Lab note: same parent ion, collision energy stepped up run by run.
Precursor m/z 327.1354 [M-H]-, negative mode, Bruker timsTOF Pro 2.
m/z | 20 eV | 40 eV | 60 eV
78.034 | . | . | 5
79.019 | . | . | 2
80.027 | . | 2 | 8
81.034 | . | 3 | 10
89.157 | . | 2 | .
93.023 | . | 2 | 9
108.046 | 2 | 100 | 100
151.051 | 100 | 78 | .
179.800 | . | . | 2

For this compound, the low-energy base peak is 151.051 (C7H7N2O2-) and the high-energy base peak is 108.046 (C6H6NO-).
MolecularFormula: C18H20N2O4. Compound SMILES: CCC(CNC(=O)c1cccc(=O)n1C)(C(=O)O)c1ccccc1.
